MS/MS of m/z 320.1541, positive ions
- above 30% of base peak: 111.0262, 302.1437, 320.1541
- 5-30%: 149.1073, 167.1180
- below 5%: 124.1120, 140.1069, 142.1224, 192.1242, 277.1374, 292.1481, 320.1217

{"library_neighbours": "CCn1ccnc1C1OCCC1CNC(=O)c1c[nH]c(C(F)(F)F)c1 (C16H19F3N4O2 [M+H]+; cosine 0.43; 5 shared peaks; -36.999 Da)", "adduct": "[M+H]+", "neutral_mass": "319.1467", "formula": "C15H21N5OS", "fragments": "302.1437 C15H20N5S+; 140.1069 C8H14NO+; 111.0262 C6H7S+", "neutral_losses": "H2O (water) to 302.1437", "groups": "alcohol, pyrrolidine, thiophene", "smiles": "OC1CCC2CN(c3nnnn3CCc3cccs3)CC2C1", "instrument": "Orbitrap ID-X", "collision_energy": "NCE 20"}
